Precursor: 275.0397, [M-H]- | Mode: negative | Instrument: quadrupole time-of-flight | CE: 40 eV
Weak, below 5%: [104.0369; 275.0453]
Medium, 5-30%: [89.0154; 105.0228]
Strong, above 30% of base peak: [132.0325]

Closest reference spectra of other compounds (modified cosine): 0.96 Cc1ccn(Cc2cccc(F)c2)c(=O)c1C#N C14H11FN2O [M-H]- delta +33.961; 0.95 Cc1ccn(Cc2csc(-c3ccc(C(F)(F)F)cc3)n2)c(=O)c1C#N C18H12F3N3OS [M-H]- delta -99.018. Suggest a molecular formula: C14H10ClFN2O. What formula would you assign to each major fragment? 132.0325 C7H4N2O-, 104.0369 C6H4N2-. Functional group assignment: nitrile, benzene ring, pyridine, aryl fluoride, aryl chloride. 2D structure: Cc1ccn(Cc2ccc(F)cc2Cl)c(=O)c1C#N.
